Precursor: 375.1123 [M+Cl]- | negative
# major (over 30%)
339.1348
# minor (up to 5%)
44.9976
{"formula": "C19H20N2O4", "fragments": "339.1348 C19H19N2O4-", "smiles": "CCOc1ccc(-c2n[nH]c(C)c2Oc2cccc(OC)c2)c(O)c1", "instrument": "Orbitrap ID-X", "collision_energy": "NCE 15%"}
